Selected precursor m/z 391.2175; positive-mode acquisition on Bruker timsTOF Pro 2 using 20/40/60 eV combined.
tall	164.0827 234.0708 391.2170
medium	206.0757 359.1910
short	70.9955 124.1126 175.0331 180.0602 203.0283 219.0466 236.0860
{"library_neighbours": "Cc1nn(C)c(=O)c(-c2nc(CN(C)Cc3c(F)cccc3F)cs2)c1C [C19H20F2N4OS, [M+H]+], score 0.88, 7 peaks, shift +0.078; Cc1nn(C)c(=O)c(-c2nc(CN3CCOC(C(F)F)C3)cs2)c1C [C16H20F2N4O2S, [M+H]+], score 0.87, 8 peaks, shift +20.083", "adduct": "[M+H]+", "neutral_mass": "390.2089", "formula": "C20H30N4O2S", "fragments": "359.1910 C19H27N4OS+; 234.0708 C11H12N3OS+; 206.0757 C10H12N3S+; 203.0283 C10H7N2OS+", "smiles": "c1(C)c(C)nn(C)c(=O)c1-c1nc(CN2CCCC2(CCC)COC)cs1"}
